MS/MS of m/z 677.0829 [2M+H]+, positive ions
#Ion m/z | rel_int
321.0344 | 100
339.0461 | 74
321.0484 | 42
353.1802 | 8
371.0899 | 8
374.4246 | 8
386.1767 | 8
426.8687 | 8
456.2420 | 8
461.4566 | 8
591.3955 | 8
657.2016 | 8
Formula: C14H11FN2O5S
Precursor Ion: C28H23F2N4O10S2+
Instrument: Bruker timsTOF Pro 2
Collision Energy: 40 eV
Ccs: 227.3
